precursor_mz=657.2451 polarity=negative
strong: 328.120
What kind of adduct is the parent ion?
[2M-H]-
Empirical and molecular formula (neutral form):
C18H19NO5
Which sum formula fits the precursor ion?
C36H37N2O10-
Key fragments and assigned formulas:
328.120 C18H18NO5-
MS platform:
Bruker timsTOF Pro 2
Which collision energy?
20 eV
Collision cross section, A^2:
248.7
